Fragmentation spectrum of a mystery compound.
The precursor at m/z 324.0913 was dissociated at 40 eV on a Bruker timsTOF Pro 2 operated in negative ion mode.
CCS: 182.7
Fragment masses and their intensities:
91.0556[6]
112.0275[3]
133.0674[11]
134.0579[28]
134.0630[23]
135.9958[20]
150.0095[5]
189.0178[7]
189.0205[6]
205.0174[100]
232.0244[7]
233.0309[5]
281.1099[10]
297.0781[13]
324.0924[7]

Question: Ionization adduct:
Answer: [M-H]-
Question: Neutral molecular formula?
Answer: C18H16ClN3O
Question: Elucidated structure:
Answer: Cc1ccccc1C(=O)Nc1cnn(-c2ccc(Cl)cc2)c1C
